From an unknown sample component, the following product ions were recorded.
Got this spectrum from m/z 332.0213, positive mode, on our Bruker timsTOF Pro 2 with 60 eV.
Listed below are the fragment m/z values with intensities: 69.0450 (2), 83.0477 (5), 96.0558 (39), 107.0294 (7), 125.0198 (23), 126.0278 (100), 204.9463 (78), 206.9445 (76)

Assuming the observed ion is [M+H]+, M is 332.0213 - 1.0073 = 331.0140 Da.
The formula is C12H12BrF2N3O (+2.5 ppm, RDBE 7).
Fragment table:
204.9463 C7H4BrF2+, loss of C5H9N3O
126.0278 C7H4F2+, loss of C5H9BrN3O
125.0198 C7H3F2+, loss of C5H10BrN3O
107.0294 C7H4F+, loss of C5H9BrFN3O
96.0558 C4H6N3+, loss of C8H7BrF2O
Fragment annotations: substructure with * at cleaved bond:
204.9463 *Cc1c(F)cc(Br)cc1F
126.0278 *Cc1c(F)cc(*)cc1F
125.0198 *Cc1c(F)cc(*)cc1F
Everything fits Fc1cc(Br)cc(F)c1CNc1ccn(CCO)n1, a C12H12BrF2N3O molecule.
